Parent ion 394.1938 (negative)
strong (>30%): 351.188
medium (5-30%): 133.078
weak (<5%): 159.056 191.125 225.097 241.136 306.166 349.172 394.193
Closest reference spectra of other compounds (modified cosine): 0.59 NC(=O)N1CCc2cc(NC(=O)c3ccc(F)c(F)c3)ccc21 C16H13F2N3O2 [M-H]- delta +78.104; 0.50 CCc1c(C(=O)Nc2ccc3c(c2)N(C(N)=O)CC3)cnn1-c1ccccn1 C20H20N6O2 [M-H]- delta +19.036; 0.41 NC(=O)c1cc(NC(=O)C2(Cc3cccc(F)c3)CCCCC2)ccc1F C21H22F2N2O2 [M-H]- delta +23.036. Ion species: [M-H]-. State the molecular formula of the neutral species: C23H26FN3O2. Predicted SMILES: NC(=O)N1CCc2ccc(NC(=O)C3(Cc4cccc(F)c4)CCCCC3)cc21. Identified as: 6-{1-[(3-fluorophenyl)methyl]cyclohexaneamido}-2,3-dihydro-1H-indole-1-carboxamide. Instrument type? Bruker timsTOF Pro 2. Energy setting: 40 eV. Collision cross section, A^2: 209.1.
